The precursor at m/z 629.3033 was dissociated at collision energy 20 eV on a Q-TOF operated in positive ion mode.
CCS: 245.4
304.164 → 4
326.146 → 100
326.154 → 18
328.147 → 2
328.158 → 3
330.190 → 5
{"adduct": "[2M+Na]+", "formula": "C16H21N3O3", "rdbe": "8"}
